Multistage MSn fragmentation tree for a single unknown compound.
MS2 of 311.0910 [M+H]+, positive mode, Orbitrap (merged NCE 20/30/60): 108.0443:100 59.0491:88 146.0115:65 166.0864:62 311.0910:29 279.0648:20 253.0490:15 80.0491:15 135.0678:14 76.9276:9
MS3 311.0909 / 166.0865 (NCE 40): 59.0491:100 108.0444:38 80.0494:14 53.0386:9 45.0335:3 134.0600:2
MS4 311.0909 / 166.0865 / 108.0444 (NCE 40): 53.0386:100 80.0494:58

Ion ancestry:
C13H16ClN4O3+, minus C4H4ClN3O gives C9H12NO2+, minus C3H6O gives C6H6NO+
FORMULA: C13H15ClN4O3
SMILES: COCCOc1ccc(CNc2cn[nH]c(=O)c2Cl)cn1
